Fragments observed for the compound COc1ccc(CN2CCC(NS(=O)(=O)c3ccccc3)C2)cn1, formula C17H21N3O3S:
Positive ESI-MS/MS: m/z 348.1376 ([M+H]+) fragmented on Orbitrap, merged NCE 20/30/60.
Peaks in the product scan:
53.0383 (12, C4H5+), 67.0539 (4, C5H7+), 94.0647 (11, C6H8N+), 122.0596 (100, C7H8NO+), 348.1375 (11, C17H22N3O3S+)
